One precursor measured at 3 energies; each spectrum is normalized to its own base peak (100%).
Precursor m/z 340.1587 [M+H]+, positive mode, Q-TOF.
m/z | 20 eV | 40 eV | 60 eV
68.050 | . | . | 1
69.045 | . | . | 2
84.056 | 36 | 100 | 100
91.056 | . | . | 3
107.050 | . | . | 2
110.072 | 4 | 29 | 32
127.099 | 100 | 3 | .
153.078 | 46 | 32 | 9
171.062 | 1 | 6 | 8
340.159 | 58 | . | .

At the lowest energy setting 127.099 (C5H11N4+) is the base peak; at the highest, 84.056 (C3H6N3+) is.
{"fragments": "127.099 C5H11N4+; 84.056 C3H6N3+", "formula": "C15H19F2N5O2", "name": "1-{[3-(2,2-difluoroethoxy)phenyl]methyl}-3-[1-(4-methyl-4H-1,2,4-triazol-3-yl)ethyl]urea", "smiles": "CC(NC(=O)NCc1cccc(OCC(F)F)c1)c1nncn1C"}
